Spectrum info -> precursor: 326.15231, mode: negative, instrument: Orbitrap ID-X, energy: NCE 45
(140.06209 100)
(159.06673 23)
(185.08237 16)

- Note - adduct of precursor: [M-H]-
- Neutral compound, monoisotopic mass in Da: 327.1608
- Based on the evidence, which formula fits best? C16H18FN7
- Determine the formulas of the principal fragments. 185.08237 C10H9N4-
- RDBE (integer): 11
- Give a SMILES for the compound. CCc1ncnc(N2CCN(c3ncnc4cc[nH]c34)CC2)c1F
